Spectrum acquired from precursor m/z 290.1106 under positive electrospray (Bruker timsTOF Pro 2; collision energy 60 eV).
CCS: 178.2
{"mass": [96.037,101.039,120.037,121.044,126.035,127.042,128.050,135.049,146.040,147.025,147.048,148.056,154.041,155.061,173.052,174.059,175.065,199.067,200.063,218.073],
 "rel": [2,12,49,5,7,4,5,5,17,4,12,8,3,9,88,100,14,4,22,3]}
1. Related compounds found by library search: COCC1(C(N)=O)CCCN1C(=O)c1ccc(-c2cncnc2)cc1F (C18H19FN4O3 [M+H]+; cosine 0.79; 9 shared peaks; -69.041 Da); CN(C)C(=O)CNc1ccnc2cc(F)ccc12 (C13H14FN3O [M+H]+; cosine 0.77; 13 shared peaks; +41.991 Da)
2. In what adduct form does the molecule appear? [M+H]+
3. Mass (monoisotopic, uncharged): 289.1027
4. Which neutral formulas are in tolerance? C12H14F3N3O2 (-1.7 ppm), C15H13F2N3O (+2.3 ppm), C11H22Cl2FNO2 (+7.5 ppm); 31 CHNOPSFCl formulas within 10 ppm
5. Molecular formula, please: C15H13F2N3O
6. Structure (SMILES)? O=C(NCC1(F)CC1)c1ccc(-c2cncnc2)cc1F
